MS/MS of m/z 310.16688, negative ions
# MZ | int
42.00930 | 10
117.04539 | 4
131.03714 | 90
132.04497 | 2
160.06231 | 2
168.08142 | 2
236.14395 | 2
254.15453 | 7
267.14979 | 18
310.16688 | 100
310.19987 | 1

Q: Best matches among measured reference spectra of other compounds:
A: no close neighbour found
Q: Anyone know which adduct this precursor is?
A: [M-H]-
Q: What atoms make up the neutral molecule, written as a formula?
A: C17H21N5O
Q: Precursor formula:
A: C17H20N5O-
Q: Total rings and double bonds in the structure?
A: 10
Q: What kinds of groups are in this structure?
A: amide, benzene ring
Q: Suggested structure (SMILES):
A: c1(-c2ccccc2NC(=O)C2CCC(C3CC3)CC2)nn[nH]n1
Q: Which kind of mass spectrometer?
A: Orbitrap ID-X
Q: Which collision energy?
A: NCE 20/30/45/60 merged
